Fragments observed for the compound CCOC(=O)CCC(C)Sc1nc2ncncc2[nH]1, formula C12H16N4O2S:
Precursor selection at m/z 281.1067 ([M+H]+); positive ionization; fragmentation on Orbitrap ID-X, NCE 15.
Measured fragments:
HIGH at m/z 129.091 [C7H13O2+],181.054 [C7H9N4S+],281.107 [C12H17N4O2S+].
MID at m/z 101.060 [C5H9O2+],153.023 [C5H5N4S+].
